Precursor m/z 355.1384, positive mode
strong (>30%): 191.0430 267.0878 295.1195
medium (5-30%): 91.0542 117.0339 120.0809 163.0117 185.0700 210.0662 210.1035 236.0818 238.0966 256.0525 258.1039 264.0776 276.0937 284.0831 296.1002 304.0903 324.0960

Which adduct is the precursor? [M+H]+. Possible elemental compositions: C17H22O8 (-1.0 ppm), C16H17F3N4O2 (+2.2 ppm), C13H19ClN8O2 (-2.3 ppm), C9H22F4N6S2 (+7.8 ppm); 83 CHNOPSFCl formulas within 10 ppm. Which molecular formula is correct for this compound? C16H17F3N4O2. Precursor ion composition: C16H18F3N4O2+. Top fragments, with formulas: 295.1195 C16H15N4O2+, 267.0878 C14H11N4O2+, 191.0430 C7H6F3N2O+. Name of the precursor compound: 1-ethyl-N-[2-methyl-5-(methylcarbamoyl)phenyl]-3-(trifluoromethyl)-1H-pyrazole-4-carboxamide. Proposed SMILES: CCn1cc(C(=O)Nc2cc(C(=O)NC)ccc2C)c(C(F)(F)F)n1. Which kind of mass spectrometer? Bruker timsTOF Pro 2. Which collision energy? 40 eV. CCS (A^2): 183.2.
